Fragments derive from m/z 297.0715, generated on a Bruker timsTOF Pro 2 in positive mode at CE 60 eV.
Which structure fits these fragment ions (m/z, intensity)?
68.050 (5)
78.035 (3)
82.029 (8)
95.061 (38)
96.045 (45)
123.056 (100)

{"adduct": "[M+H]+", "precursor_ion": "C13H14FN2O3S+", "formula": "C13H13FN2O3S", "smiles": "Cc1nc(OC)ccc1NS(=O)(=O)c1ccc(F)cc1"}
